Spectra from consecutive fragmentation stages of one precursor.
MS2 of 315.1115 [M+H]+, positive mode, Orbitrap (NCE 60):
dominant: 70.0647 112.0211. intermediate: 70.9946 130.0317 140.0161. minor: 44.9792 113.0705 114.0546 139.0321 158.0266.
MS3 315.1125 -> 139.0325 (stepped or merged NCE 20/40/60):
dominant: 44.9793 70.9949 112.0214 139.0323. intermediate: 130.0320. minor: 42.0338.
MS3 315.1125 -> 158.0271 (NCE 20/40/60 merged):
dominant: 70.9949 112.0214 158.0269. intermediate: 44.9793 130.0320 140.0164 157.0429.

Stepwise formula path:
C12H19N4O4S+ -(C6H12N2O4)-> C6H7N2S+
MolecularFormula: C12H18N4O4S. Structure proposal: O=C(O)C(CCCNC(N)=O)NC(=O)Cc1csc(C)n1.
